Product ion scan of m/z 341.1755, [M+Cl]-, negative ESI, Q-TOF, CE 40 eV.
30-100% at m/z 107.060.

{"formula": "C16H26N4O2", "fragments": "107.060 C6H7N2-", "smiles": "O=C(NCC(C(C)C)N1CCOCC1)Nc1ccnc(C)c1"}
